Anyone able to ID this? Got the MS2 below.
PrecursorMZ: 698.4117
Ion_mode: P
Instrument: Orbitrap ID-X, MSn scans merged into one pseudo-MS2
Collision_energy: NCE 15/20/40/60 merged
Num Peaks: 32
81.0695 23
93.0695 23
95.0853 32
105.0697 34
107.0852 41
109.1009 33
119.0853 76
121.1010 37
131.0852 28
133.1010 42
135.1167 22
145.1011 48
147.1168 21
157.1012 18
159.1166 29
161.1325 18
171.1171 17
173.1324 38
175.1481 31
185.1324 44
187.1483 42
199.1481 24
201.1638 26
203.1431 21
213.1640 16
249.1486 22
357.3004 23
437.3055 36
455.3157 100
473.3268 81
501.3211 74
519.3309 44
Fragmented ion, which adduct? [M+NH4]+. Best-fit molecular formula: C36H56O12. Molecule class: Triterpenoids. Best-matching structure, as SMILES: CC1(C)CCC2(C(=O)OC3OC(CO)C(O)C(O)C3O)CCC3(C)C(=CCC4C5(C)CC(O)C(O)C(C)(C(=O)O)C5CCC43C)C2C1O. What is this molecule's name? Bartogenic acid 28-O-b-D-glucopyranosyl.
